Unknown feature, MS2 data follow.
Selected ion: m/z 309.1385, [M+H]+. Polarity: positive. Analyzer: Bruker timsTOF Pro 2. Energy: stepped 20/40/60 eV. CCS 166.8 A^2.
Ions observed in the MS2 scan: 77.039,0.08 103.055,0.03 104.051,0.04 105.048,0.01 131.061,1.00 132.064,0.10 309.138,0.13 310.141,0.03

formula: C14H20N4O2S
smiles: CCNS(=O)(=O)C1CCN(Cc2cccc3cn[nH]c23)C1
